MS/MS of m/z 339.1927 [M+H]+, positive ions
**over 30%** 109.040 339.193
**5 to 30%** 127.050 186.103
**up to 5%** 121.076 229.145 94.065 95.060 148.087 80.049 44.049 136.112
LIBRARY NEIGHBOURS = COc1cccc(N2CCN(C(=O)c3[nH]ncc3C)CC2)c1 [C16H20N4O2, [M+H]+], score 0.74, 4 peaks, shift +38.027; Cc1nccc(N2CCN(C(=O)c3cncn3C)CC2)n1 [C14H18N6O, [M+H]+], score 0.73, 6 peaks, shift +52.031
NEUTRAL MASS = 338.1855
FORMULA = C18H22N6O
FRAGMENTS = 229.145 C13H17N4+; 186.103 C11H12N3+; 121.076 C7H9N2+; 109.040 C5H5N2O+
SMILES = Cn1ccc(C(=O)N2CC3CN(c4ccc(C5CC5)nn4)CC3C2)n1
INSTRUMENT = Orbitrap ID-X
COLLISION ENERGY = NCE 45%
